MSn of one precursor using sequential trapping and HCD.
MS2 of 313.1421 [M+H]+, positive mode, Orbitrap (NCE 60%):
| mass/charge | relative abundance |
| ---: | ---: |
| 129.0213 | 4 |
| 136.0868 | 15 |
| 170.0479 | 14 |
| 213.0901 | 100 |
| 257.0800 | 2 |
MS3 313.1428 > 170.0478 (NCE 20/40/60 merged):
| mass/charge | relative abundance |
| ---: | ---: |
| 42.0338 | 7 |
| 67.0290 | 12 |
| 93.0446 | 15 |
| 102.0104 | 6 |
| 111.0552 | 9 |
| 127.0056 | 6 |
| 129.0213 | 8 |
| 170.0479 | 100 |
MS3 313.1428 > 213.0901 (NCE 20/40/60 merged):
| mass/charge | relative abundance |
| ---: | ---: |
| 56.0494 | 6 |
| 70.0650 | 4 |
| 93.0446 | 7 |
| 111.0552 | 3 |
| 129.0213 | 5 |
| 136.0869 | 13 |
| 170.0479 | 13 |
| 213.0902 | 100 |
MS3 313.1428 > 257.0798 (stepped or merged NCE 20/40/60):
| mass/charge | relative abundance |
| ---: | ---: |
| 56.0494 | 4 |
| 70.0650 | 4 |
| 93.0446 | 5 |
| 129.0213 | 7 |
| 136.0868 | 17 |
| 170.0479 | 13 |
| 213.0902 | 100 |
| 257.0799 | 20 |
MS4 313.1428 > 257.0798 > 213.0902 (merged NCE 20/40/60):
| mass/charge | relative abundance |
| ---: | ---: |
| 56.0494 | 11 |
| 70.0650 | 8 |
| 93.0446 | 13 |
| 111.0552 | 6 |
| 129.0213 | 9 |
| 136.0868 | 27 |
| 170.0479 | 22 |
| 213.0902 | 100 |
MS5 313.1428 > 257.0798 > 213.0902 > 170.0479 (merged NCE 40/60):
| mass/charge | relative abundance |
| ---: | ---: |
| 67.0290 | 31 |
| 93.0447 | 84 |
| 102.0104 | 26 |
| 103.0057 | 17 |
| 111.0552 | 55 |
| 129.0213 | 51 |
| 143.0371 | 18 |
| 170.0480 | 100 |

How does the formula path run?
C14H22ClN4O2+ -(C7H13NO2)-> C7H9ClN3+
C14H22ClN4O2+ -(C5H8O2)-> C9H14ClN4+
C14H22ClN4O2+ -(C4H8)-> C10H14ClN4O2+ -(CO2)-> C9H14ClN4+ -(C2H5N)-> C7H9ClN3+
Question: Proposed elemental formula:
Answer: C14H21ClN4O2
Question: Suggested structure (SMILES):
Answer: Cc1nc(Cl)cc(N2CCN(C(=O)OC(C)(C)C)CC2)n1
